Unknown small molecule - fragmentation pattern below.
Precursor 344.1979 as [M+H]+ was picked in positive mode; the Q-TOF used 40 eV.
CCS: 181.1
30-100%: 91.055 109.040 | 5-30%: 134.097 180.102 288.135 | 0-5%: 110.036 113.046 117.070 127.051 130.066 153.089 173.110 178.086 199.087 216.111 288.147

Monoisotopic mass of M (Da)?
343.1896
List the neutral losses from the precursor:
C4H8 (butene) to 288.135
Which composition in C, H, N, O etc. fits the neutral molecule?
C19H25N3O3
RDBE:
9
What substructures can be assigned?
carboxylic acid, amide, benzene ring, pyrazole
What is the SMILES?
c1(C(=O)N(Cc2ccccc2)C(C)C(=O)O)cnn(C(C)(C)C)c1C
